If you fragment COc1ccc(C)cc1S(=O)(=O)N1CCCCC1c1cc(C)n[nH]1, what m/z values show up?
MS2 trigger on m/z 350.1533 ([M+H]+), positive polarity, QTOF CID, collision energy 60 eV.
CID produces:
{77.039, 33},{91.055, 100},{93.058, 7},{94.066, 9},{95.061, 40},{121.077, 10},{133.077, 12},{149.108, 12}
Ion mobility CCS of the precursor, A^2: 182.4
